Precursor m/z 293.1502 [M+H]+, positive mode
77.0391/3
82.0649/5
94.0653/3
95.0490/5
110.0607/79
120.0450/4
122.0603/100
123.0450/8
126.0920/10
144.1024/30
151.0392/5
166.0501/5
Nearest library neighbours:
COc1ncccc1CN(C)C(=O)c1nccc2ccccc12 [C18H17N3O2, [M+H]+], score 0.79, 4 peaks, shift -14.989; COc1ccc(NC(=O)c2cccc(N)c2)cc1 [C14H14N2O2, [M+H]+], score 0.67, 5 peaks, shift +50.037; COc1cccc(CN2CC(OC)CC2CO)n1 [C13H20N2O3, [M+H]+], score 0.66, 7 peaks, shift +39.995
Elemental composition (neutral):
C15H20N2O4
What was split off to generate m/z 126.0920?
C8H9NO3
Functional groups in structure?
carboxylic acid, amide, tertiary amine, furan
Annotation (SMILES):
CN(C)CC1(C(=O)N2CCc3occc3C2C(=O)O)CC1
MS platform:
Bruker timsTOF Pro 2
CE:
40 eV
CCS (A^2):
162.0
